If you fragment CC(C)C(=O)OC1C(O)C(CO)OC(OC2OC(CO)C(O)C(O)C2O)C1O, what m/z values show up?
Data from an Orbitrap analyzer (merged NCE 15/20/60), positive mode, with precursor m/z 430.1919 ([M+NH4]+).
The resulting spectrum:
233.102 999
145.049 498
97.028 287
127.039 197
85.028 137
69.033 121
81.033 74
71.049 60
251.113 56
215.092 54
109.028 42
53.038 38
61.028 37
197.081 35
99.044 35
57.033 22
